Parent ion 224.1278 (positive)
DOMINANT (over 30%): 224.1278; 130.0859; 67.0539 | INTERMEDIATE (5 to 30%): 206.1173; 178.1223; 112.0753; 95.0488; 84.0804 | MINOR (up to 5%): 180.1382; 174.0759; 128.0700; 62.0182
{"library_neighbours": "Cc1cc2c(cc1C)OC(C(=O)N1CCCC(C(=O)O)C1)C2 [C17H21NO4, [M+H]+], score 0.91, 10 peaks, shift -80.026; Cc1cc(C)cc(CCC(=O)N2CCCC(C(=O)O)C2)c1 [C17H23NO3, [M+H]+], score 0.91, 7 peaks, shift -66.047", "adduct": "[M+H]+", "formula": "C12H17NO3", "fragments": "206.1173 C12H16NO2+; 178.1223 C11H16NO+; 130.0859 C6H12NO2+; 112.0753 C6H10NO+; 95.0488 C6H7O+; 84.0804 C5H10N+; 67.0539 C5H7+", "smiles": "O=C(O)C1CCCN(C(=O)C2CC=CC2)C1", "instrument": "Orbitrap ID-X", "collision_energy": "NCE 20"}
